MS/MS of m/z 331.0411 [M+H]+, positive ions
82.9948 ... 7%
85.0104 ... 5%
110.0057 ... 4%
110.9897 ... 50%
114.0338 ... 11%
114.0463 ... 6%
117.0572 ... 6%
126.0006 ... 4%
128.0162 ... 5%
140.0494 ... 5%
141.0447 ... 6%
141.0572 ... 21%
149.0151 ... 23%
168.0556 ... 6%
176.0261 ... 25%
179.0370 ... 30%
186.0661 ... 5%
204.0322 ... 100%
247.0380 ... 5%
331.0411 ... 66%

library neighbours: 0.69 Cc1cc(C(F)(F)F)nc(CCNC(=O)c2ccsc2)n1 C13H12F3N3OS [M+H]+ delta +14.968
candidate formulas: C11H10N2O10 (+0.8 ppm), C15H11ClN4OS (-1.2 ppm), C7H14F4N2O4S2 (+2.2 ppm), C8H2F4N10O (-3.3 ppm), C13H15O6PS (+3.4 ppm); 56 CHNOPSFCl formulas within 5 ppm
formula: C15H11ClN4OS
fragments: 204.0322 C10H7ClN3+, 179.0370 C9H8ClN2+, 110.9897 C5H3OS+
smiles: O=C(NN=Cc1cn[nH]c1-c1ccc(Cl)cc1)c1cccs1
instrument: Orbitrap ID-X, MSn scans merged into one pseudo-MS2
collision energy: merged NCE 20/30/40/60
